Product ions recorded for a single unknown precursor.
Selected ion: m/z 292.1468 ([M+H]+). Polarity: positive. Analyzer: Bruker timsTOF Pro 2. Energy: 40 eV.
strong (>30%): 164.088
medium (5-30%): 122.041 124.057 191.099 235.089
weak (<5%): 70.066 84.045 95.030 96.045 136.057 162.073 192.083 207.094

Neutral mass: 291.1383
State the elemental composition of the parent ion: C15H19FN3O2+
MS2 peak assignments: 235.089 C12H12FN2O2+; 191.099 C11H12FN2+; 164.088 C10H11FN+; 124.057 C7H7FN+; 122.041 C7H5FN+
Assignment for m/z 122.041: C7H5FN+
Loss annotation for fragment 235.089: C3H7N
Which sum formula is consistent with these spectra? C15H18FN3O2
What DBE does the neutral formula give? 8
Substructure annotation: lactam; urea; benzene ring; aryl fluoride
Resolved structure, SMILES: N1(C(=O)NC2CCCN(c3cccc(F)c3)C2=O)CCC1
